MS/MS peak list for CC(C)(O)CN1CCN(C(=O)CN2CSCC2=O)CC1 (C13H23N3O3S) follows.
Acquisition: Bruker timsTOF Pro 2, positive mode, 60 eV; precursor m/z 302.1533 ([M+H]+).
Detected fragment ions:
68.0500[29],70.0654[38],82.0649[32],83.0606[48],88.0218[1000],90.0180[60],97.0767[29],98.0610[68],98.0971[83],112.1131[27],116.0178[95],139.0865[28],139.1241[24],141.1396[55]
Collision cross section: 165.3
